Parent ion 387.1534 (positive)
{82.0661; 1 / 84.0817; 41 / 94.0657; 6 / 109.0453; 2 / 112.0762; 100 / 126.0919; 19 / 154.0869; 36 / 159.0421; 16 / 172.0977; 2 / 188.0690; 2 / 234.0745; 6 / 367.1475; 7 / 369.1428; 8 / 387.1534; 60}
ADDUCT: [M+H]+
CANDIDATE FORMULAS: C18H21F3N2O4 (+2.0 ppm), C19H22F4N2S (+5.5 ppm), C8H23Cl2F3N10 (+6.5 ppm); 115 CHNOPSFCl formulas within 10 ppm
FORMULA: C18H21F3N2O4
FRAGMENTS: 369.1428 C18H20F3N2O3+, 367.1475 C18H21F2N2O4+, 234.0745 C10H11F3NO2+, 159.0421 C8H6F3+, 126.0919 C7H12NO+, 112.0762 C6H10NO+, 94.0657 C6H8N+, 84.0817 C5H10N+
SMILES: CC(=O)N1CCC(C(=O)N(CC(=O)O)Cc2ccc(C(F)(F)F)cc2)CC1
INSTRUMENT: Bruker timsTOF Pro 2
COLLISION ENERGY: stepped 20/40/60 eV
CCS: 186.7
